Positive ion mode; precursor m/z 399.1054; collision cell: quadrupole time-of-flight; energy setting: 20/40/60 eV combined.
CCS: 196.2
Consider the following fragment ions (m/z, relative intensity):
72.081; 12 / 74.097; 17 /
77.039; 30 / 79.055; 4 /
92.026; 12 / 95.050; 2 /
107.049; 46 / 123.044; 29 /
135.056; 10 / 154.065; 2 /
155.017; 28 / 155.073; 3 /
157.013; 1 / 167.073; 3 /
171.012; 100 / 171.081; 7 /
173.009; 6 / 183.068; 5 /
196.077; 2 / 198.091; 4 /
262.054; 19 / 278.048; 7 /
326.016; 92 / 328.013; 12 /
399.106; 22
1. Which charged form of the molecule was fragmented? [M+H]+
2. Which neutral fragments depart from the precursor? C4H11N (diethylamine) to 326.016
3. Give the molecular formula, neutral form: C17H22N2O5S2
4. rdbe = 8
5. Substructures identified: methoxy, aniline nitrogen, sulfonamide, benzene ring
6. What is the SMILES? CCN(CC)S(=O)(=O)c1ccc(NS(=O)(=O)c2ccc(OC)cc2)cc1
